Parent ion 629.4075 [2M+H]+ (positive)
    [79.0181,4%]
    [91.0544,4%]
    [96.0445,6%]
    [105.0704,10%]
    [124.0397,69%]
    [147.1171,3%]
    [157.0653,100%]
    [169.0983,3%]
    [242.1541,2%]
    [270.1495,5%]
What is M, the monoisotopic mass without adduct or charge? 314.1994
Empirical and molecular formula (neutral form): C19H26N2O2
What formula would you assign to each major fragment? 270.1495 C17H20NO2+; 157.0653 C11H9O+; 124.0397 C6H6NO2+; 105.0704 C8H9+; 96.0445 C5H6NO+
Annotated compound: 5-[(dimethylamino)methyl]-N-(2-phenylpentan-2-yl)furan-2-carboxamide
Assigned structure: CCCC(C)(NC(=O)c1ccc(CN(C)C)o1)c1ccccc1
Which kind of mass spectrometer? Bruker timsTOF Pro 2
Which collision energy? 60 eV
CCS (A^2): 246.0
